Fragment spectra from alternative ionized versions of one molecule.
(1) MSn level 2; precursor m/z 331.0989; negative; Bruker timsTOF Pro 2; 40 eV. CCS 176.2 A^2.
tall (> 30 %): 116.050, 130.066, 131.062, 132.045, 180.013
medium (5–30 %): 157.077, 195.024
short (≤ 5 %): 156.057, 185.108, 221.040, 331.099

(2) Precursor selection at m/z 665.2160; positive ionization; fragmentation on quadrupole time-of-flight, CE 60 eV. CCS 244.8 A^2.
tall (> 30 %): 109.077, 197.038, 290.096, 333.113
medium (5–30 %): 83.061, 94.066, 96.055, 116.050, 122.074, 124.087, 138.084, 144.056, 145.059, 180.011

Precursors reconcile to 332.1062 from 331.0989 as [M-H]-; 332.1044 from 665.2160 as [2M+H]+.
Formula	C14H16N6O2S
Fragments	from the [2M+H]+ precursor, 333.113 C14H17N6O2S+, 197.038 C8H9N2O2S+, 180.011 C8H6NO2S+, 116.050 C8H6N+, 96.055 C4H6N3+
Smiles	Cc1cc(S(=O)(=O)NC2CCc3nnnn3CC2)ccc1C#N
